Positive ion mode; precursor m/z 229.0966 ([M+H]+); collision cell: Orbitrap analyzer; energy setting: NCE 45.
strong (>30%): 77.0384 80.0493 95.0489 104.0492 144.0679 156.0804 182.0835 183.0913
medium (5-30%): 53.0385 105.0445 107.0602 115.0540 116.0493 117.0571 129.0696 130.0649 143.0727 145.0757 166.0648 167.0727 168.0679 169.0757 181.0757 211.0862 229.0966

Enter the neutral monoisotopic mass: 228.0899
Give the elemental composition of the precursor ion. C13H13N2O2+
Fragment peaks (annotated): 183.0913 C12H11N2+; 182.0835 C12H10N2+; 156.0804 C11H10N+
Which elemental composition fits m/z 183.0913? C12H11N2+
Detected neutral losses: CH2O2 (formic acid (or H2O + CO)) to 183.0913
Diagnostic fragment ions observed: 77.0384 = phenyl
Provide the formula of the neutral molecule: C13H12N2O2
Sum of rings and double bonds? 9
Functional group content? carboxylic acid; benzene ring; pyrazole
Identify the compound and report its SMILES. O=C(O)C1CC1c1cnn(-c2ccccc2)c1
